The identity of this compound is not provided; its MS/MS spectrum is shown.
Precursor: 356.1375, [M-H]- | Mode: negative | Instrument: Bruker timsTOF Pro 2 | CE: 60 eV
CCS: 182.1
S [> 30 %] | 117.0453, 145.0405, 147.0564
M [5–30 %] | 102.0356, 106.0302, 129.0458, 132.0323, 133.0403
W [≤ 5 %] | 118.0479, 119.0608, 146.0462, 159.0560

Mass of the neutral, [M-H]- basis: 356.1375 + 1.0073 = 357.1448 Da
Against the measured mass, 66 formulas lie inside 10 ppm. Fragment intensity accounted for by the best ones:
C14H20FN5O5 -0.2 ppm, 100%
C17H19N5O4 +3.0 ppm, 100%
C15H16FN9O -3.9 ppm, 100%
Rather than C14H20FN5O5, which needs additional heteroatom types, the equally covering C17H19N5O4 is selected (+3.0 ppm, RDBE 11).
Diagnostic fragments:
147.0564 C8H7N2O-, loss of C9H11N3O3
145.0405 C8H5N2O-, loss of C9H13N3O3
133.0403 C7H5N2O-, loss of C10H13N3O3
129.0458 C8H5N2-, loss of C9H13N3O4
119.0608 C7H7N2-, loss of C10H11N3O4
117.0453 C7H5N2-, loss of C10H13N3O4
106.0302 C6H4NO-, loss of C11H14N4O3
102.0356 C7H4N-, loss of C10H14N4O4
Assign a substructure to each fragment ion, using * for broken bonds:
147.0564 *N1CC(=O)Nc2ccccc21
145.0405 *N1CC(=O)Nc2ccccc21
This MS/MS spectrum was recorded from Cc1noc(C2CC(O)CN2CC(=O)N2CC(=O)Nc3ccccc32)n1, which has the formula C17H19N5O4.
